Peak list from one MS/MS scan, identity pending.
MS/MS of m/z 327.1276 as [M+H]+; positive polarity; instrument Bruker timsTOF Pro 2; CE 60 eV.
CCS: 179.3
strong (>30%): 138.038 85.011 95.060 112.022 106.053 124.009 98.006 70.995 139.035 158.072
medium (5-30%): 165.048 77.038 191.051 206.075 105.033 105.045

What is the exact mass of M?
326.1201
What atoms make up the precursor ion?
C17H19N4OS+
Q: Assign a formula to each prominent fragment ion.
206.075 C10H12N3S+, 105.033 C7H5O+, 77.038 C6H5+
Give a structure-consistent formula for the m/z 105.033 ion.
C7H5O+
Which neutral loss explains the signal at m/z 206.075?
C7H7NO
What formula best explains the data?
C17H18N4OS
Which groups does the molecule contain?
amide, benzene ring, pyrazole, thiazole
Output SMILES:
Cn1cc(-c2csc(C(C)(C)NC(=O)c3ccccc3)n2)cn1
